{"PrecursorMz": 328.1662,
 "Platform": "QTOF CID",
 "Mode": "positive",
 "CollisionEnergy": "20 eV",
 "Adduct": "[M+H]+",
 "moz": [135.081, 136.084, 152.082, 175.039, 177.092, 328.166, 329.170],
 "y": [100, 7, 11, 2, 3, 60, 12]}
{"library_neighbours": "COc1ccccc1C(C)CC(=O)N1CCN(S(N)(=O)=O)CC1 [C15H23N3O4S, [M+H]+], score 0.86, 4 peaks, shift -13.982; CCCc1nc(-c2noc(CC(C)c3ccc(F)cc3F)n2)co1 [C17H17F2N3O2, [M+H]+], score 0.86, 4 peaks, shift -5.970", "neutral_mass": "327.1583", "candidate_formulas": "C18H21N3O3 (+1.9 ppm), C13H21F4N3O2 (+5.9 ppm), C13H30ClN3S2 (+6.0 ppm), C11H26FN5OS2 (+8.1 ppm); 36 CHNOPSFCl formulas within 10 ppm", "formula": "C18H21N3O3", "fragments": "152.082 C7H10N3O+; 135.081 C9H11O+", "smiles": "c1oc(CCC)nc1-c1noc(CC(C)c2ccccc2OC)n1", "name": "5-[2-(2-methoxyphenyl)propyl]-3-(2-propyl-1,3-oxazol-4-yl)-1,2,4-oxadiazole"}
